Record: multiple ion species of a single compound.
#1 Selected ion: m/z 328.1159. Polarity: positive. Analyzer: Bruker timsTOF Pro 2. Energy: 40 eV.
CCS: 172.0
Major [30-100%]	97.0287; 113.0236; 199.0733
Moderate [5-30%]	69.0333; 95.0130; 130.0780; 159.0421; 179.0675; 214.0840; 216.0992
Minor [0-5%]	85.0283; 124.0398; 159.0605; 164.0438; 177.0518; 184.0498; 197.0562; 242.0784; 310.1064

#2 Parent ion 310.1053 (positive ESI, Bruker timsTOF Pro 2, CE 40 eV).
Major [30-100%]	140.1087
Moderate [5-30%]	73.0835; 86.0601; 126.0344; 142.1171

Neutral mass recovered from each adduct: 327.1086 from 328.1159 as [M+H]+, 327.1086 from 310.1053 as [M+H-H2O]+.
formula	C16H16F3NO3
fragments	from the [M+H-H2O]+ precursor, 140.1087 C8H14NO+, 86.0601 C4H8NO+
smiles	O=C(O)C1(C(=O)N2CCC(c3cccc(C(F)(F)F)c3)C2)CC1
